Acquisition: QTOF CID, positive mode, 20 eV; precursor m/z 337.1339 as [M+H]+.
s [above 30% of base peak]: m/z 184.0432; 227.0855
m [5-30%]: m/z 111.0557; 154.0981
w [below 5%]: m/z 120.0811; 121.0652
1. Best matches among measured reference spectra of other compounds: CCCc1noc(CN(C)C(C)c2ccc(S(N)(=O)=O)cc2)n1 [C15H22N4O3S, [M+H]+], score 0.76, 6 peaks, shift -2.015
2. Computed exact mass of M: 336.1256
3. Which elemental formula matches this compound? C15H20N4O3S
4. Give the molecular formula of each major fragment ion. 227.0855 C10H15N2O2S+, 184.0432 C8H10NO2S+, 154.0981 C7H12N3O+
5. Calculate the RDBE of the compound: 8
6. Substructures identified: tertiary amine; sulfonamide; benzene ring
7. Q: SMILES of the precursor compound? CC(c1ccc(S(N)(=O)=O)cc1)N(C)Cc1nc(C2CC2)no1
